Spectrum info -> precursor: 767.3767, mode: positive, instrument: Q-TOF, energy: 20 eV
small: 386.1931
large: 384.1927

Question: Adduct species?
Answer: [2M+H]+
Question: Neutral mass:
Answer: 383.1845
Question: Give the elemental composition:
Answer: C21H25N3O4
